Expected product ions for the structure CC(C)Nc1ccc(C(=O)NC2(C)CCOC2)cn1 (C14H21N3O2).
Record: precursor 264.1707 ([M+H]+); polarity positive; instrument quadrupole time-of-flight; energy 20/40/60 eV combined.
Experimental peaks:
strong (>30%): 121.0399 [C6H5N2O+] 138.0665 [C6H8N3O+] 222.1240 [C11H16N3O2+] 264.1710 [C14H22N3O2+]
medium (5-30%): 78.0342 [C5H4N+] 93.0450 [C5H5N2+] 95.0607 [C5H7N2+]
weak (<5%): 66.0339 [C4H4N+] 137.1076 [C8H13N2+]
CCS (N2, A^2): 172.1
